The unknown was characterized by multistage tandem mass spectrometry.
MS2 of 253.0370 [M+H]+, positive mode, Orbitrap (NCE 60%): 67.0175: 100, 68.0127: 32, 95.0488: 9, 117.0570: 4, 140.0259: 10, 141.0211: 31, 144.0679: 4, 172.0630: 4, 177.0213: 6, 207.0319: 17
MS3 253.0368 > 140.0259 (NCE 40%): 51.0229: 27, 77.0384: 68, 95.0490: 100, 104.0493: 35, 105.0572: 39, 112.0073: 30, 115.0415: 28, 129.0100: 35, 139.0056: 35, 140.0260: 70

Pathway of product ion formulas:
C11H10ClN2O3+ -(C4H3NO3)-> C7H7ClN+
formula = C11H9ClN2O3
smiles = O=C(O)CC1=NN(c2cccc(Cl)c2)C(=O)C1
